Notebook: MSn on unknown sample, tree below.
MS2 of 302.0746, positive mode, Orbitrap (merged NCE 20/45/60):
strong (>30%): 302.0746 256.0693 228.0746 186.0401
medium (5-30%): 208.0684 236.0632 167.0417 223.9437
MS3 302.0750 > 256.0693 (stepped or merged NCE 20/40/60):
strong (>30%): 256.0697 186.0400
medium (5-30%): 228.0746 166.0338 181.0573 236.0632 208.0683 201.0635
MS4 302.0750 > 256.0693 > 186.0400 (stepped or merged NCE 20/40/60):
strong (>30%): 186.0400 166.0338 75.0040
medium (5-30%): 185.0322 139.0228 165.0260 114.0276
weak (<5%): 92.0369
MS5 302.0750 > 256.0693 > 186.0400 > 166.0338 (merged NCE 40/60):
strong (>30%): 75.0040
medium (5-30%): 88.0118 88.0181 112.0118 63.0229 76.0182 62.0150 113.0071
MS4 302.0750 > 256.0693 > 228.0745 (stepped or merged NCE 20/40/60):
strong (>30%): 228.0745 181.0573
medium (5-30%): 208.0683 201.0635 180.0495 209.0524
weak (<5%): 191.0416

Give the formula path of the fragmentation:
C12H11F3N3O3+ -(CH2O2)-> C11H9F3N3O+ -(C3H4NO)-> C8H5F3N2+ -(FH)-> C8H4F2N2+
C12H11F3N3O3+ -(CH2O2)-> C11H9F3N3O+ -(CO)-> C10H9F3N3+
Adduct: [M+H]+
Formula: C12H10F3N3O3
Smiles: CC(NC(=O)c1ccn2cc(C(F)(F)F)nc2c1)C(=O)O
